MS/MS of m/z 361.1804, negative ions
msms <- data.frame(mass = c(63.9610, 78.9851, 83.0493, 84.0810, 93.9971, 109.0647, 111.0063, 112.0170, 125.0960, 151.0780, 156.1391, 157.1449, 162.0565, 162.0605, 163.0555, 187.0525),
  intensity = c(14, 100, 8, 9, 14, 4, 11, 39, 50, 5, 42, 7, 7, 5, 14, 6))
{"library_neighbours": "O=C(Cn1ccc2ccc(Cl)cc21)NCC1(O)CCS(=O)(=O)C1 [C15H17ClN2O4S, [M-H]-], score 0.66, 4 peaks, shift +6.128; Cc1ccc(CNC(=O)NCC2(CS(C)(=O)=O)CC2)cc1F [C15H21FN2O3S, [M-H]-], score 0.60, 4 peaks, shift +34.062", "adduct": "[M-H]-", "neutral_mass": "362.1875", "candidate_formulas": "C16H30N2O5S (+0.4 ppm), C18H28F2O5 (-7.7 ppm), C16H31ClN4OS (-8.4 ppm), C11H28ClFN6O4 (+8.9 ppm), C15H22F4N6 (+9.6 ppm); 54 CHNOPSFCl formulas within 10 ppm", "formula": "C16H30N2O5S", "groups": "carboxylic acid, amide, sulfonamide, piperidine", "smiles": "CC(C)CC(C)(CC(=O)O)C(=O)N(C)C1CCN(S(C)(=O)=O)CC1", "instrument": "Bruker timsTOF Pro 2", "collision_energy": "60 eV", "ccs": "194.7"}
